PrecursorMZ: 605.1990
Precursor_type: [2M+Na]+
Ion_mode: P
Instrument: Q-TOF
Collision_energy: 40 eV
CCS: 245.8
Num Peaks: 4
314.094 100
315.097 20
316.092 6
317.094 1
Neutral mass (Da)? 291.1041
Assigned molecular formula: C14H17N3O2S
